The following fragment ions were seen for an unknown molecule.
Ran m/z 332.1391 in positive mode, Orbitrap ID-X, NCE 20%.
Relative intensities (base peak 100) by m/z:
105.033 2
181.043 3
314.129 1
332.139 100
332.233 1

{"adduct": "[M+H]+", "formula": "C20H17N3O2", "groups": "amide; benzene ring; pyridine", "smiles": "Cc1cc(NC(=O)c2ccncc2)ccc1NC(=O)c1ccccc1", "name": "N-[4-(benzoylamino)-3-methylphenyl]isonicotinamide"}
